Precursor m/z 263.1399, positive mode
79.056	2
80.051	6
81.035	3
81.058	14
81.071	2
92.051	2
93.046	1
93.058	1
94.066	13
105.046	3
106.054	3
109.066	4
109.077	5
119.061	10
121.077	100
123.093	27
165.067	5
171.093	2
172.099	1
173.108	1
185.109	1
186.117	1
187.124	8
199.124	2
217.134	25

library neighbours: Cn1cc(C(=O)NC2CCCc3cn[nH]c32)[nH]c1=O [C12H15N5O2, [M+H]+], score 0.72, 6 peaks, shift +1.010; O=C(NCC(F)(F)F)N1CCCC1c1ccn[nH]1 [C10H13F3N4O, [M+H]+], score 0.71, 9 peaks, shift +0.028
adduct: [M+H]+
formula: C14H18N2O3
fragments: 217.134 C13H17N2O+; 123.093 C7H11N2+; 121.077 C7H9N2+; 94.066 C6H8N+; 81.058 C5H7N+
neutral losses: CH2O2 (formic acid (or H2O + CO)) to 217.134
smiles: O1CCC2(CCCN(c3cccc(C(=O)O)n3)C2)C1
name: 6-{2-oxa-7-azaspiro[4.5]decan-7-yl}pyridine-2-carboxylic acid
instrument: Bruker timsTOF Pro 2
collision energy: 40 eV
ccs: 156.2
